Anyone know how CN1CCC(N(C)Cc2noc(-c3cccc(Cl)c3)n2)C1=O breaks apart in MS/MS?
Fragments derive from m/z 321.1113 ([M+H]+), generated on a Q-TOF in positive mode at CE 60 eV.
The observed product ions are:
intense: 72.082 [C4H10N+] 98.060 [C5H8NO+] 113.108 [C6H13N2+]
moderate: 70.066 [C4H8N+] 82.066 [C5H8N+] 111.000 [C6H4Cl+] 138.995 141.103 [C7H13N2O+]
Collision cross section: 173.0
